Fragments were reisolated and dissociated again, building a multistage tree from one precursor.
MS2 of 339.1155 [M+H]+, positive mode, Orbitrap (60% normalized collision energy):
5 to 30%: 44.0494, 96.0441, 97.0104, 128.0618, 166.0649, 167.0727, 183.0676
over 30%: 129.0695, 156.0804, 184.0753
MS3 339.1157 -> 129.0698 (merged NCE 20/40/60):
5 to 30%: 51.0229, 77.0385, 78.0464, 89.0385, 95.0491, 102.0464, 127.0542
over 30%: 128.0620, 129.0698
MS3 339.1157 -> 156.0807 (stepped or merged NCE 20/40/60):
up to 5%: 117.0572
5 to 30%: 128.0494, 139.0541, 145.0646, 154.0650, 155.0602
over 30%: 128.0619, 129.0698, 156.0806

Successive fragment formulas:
C19H19N2O2S+ -(C8H9NO2S)-> C11H10N+
{"formula": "C19H18N2O2S", "smiles": "CN(Cc1cccnc1Oc1ccccc1)C(=O)Cc1cccs1", "name": "N-METHYL-N-[(2-PHENOXYPYRIDIN-3-YL)METHYL]-2-(THIOPHEN-2-YL)ACETAMIDE"}
